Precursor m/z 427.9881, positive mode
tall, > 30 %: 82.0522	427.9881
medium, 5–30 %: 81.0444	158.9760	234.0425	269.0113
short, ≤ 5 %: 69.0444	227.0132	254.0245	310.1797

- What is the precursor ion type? [M+H]+
- Composition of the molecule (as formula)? C18H13Cl4N3O
- Determine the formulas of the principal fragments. 269.0113 C11H9Cl2N3O+, 234.0425 C11H9ClN3O+, 158.9760 C7H5Cl2+, 82.0522 C4H6N2+, 81.0444 C4H5N2+
- What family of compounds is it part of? Halobenzenes
- What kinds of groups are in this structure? benzene ring, imidazole, aryl chloride
- Putative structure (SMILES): Clc1ccc(CON=C(Cn2ccnc2)c2ccc(Cl)cc2Cl)c(Cl)c1
- Name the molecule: oxiconazole
- MS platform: Orbitrap ID-X
- Collision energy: NCE 20
